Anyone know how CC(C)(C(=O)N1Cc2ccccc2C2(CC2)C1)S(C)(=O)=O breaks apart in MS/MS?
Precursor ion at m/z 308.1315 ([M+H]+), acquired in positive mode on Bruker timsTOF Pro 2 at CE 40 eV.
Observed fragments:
major [> 30 %]: 128.063 [C10H8+]. moderate [5–30 %]: 115.055 [C9H7+] 127.055 [C10H7+] 143.086 [C11H11+] 158.097 [C11H12N+]. minor [≤ 5 %]: 141.070 [C11H9+] 142.077 [C11H10+].
